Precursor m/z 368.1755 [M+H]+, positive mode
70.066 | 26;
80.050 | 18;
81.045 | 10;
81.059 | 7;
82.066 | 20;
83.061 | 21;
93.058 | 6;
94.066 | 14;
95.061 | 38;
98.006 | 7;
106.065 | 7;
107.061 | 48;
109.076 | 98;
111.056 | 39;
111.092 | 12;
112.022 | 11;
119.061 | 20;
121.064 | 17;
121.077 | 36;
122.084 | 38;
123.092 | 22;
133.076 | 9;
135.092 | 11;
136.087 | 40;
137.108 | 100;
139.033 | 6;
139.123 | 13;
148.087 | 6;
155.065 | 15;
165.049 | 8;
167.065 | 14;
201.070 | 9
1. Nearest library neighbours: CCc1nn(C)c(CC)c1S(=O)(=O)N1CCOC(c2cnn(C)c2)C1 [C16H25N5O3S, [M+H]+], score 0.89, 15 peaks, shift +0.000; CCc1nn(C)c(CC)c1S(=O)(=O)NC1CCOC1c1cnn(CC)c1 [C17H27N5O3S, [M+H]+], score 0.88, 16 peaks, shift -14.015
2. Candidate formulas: C16H25N5O3S (+1.1 ppm), C11H25F4N5O2S (+4.7 ppm), C16H25F4N3S (-6.3 ppm), C12H26F4N3O3P (+9.3 ppm); 58 CHNOPSFCl formulas within 10 ppm
3. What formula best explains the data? C16H25N5O3S
4. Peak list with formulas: 137.108 C8H13N2+; 136.087 C7H10N3+; 122.084 C7H10N2+; 121.077 C7H9N2+; 111.056 C5H7N2O+; 109.076 C6H9N2+; 107.061 C6H7N2+; 95.061 C5H7N2+
5. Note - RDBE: 7
6. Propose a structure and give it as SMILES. c1(CC)nn(C)c(CC)c1S(=O)(=O)NC1CCOC1c1cnn(C)c1
7. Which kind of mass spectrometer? Bruker timsTOF Pro 2
8. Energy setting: 60 eV
9. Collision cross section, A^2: 189.0
